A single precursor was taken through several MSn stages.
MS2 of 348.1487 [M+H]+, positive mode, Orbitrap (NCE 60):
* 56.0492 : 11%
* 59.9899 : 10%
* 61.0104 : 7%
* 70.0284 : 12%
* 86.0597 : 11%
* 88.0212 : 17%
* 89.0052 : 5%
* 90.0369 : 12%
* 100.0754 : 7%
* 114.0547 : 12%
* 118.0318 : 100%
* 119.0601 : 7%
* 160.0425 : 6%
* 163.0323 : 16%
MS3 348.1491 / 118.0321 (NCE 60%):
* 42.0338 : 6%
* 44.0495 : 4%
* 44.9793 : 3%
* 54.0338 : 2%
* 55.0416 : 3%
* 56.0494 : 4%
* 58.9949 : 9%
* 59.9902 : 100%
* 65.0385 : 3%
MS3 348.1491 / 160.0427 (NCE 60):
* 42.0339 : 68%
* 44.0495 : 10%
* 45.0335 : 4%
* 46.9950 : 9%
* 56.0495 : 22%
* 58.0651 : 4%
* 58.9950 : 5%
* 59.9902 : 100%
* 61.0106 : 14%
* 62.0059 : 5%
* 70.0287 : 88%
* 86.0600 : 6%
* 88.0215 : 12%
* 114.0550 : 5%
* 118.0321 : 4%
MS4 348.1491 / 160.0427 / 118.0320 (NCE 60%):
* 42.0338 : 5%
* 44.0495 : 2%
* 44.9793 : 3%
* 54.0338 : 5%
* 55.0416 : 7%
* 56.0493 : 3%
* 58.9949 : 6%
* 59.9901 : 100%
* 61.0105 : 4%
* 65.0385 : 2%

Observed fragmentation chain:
C16H22N5O2S+, minus C12H14N4O gives C4H8NOS+
C16H22N5O2S+, minus C10H12N4 gives C6H10NO2S+, minus C2H2O gives C4H8NOS+
FORMULA: C16H21N5O2S
SMILES: CC(C)c1ccc(-n2nnnc2SCC(=O)N2CCOCC2)cc1
